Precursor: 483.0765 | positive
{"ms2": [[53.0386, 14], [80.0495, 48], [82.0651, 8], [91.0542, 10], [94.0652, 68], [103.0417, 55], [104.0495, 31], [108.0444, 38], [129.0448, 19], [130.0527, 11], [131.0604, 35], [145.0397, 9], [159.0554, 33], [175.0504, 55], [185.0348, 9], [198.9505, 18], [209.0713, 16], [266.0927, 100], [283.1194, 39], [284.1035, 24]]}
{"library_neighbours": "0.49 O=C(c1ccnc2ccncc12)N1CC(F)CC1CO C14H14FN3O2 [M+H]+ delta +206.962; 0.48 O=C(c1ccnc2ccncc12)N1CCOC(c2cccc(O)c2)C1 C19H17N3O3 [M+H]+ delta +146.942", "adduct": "[M+H]+", "neutral_mass": "482.0702", "formula": "C21H19BrN6O3", "groups": "amide; benzene ring; pyridine; piperidine; pyrrolidine; pyrazole; aryl bromide", "smiles": "NC(=O)c1nn(CC(=O)N2C(C(=O)Nc3cccc(Br)n3)CC3CC32)c2ccccc12", "name": "Complement factor D-IN-1", "instrument": "Orbitrap ID-X, MSn scans merged into one pseudo-MS2", "collision_energy": "stepped or merged NCE 20/30/40/60"}
